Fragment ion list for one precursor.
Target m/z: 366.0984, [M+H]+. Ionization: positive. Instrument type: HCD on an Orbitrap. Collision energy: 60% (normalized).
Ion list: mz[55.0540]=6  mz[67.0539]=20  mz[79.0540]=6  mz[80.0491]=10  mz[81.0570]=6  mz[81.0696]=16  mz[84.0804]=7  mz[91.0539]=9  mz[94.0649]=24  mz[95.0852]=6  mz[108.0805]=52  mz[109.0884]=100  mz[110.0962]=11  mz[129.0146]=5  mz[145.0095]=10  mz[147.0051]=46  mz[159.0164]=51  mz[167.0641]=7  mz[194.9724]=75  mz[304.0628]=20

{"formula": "C15H18F3NO4S", "smiles": "CC(CC(=O)O)C1CCCN(S(=O)(=O)c2ccc(F)c(F)c2F)C1", "name": "3-[1-(2,3,4-trifluorobenzenesulfonyl)piperidin-3-yl]butanoic acid"}
